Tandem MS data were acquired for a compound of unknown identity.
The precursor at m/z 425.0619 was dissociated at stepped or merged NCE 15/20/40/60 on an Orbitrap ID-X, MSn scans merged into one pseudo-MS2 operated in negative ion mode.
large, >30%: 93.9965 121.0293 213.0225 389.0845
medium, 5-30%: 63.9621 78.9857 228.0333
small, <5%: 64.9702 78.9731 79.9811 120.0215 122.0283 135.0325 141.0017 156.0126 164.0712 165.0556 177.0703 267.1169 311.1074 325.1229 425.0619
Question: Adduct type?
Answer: [M+Cl]-
Question: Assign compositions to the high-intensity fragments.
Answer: 389.0845 C15H21N2O6S2-; 121.0293 C7H5O2-; 93.9965 CH4NO2S-
Question: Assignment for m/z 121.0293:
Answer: C7H5O2-
Question: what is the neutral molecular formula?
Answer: C15H22N2O6S2
Question: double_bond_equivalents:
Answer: 6
Question: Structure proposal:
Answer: CCOC(=O)c1cccc(S(=O)(=O)N2CCCC(NS(C)(=O)=O)C2)c1
